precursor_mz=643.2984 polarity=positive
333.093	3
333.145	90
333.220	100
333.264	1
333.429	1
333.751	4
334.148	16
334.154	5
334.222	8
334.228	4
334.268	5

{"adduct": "[2M+Na]+", "formula": "C16H18N6O", "instrument": "Bruker timsTOF Pro 2", "collision_energy": "20 eV", "ccs": "257.7"}
